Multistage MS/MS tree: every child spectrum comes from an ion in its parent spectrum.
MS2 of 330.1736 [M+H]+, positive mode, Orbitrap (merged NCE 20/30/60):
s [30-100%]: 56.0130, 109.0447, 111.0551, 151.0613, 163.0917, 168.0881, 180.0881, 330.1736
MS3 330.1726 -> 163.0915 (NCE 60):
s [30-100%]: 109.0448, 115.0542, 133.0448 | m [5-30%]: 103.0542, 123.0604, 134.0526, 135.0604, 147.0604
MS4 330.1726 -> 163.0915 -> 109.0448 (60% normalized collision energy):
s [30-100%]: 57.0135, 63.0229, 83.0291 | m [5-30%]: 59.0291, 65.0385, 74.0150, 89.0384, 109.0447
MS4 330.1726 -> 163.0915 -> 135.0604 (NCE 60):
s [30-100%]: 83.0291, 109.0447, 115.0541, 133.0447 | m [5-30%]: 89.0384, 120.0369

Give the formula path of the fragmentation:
C17H21FN5O+ -(C6H9N5O)-> C11H12F+ -(C4H6)-> C7H6F+
C17H21FN5O+ -(C6H9N5O)-> C11H12F+ -(C2H4)-> C9H8F+
Provide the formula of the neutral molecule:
C17H20FN5O
Compound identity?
N-({1-[(4-fluorophenyl)methyl]cyclopropyl}methyl)-5H,6H,7H,8H-[1,2,4]triazolo[1,5-a]pyrazine-7-carboxamide
Proposed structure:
O=C(NCC1(Cc2ccc(F)cc2)CC1)N1CCn2ncnc2C1
